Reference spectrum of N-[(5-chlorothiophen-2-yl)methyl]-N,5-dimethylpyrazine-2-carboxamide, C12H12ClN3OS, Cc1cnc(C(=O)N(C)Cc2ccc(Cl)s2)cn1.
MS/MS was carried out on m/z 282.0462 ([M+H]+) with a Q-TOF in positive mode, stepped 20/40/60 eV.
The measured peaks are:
mass, abundance, annotation
95.061, 1.00, C5H7N2+
159.999, 0.42, C6H7ClNS+
130.972, 0.20, C5H4ClS+
282.047, 0.19, C12H13ClN3OS+
123.055, 0.08, C6H7N2O+
241.022, 0.07, 
CCS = 164.0
